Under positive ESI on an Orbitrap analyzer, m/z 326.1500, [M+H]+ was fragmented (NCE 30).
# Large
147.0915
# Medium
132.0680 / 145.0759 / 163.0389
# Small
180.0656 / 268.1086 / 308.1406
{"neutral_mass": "325.1426", "precursor_ion": "C18H20N3O3+", "fragments": "163.0389 C9H7O3+, 147.0915 C9H11N2+, 145.0759 C9H9N2+", "formula": "C18H19N3O3", "rdbe": "11", "groups": "carboxylic acid; amide; benzene ring; pyrimidine", "smiles": "Cc1ccnc(C(NC(=O)c2ccc(CC(=O)O)cc2)C2CC2)n1"}
